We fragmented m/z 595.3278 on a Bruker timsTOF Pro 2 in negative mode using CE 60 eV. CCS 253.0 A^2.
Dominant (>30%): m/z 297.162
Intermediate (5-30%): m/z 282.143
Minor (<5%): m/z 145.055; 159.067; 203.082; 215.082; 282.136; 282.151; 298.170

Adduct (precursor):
[2M-H]-
Mass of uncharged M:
298.1681
Which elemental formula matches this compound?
C18H22N2O2
Any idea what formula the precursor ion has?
C36H43N4O4-
For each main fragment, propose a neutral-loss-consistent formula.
297.162 C18H21N2O2-; 282.136 C17H18N2O2-
2D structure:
CC1(C)C(=O)Nc2cc(C(=O)NCC3(C4CC4)CC3)ccc21
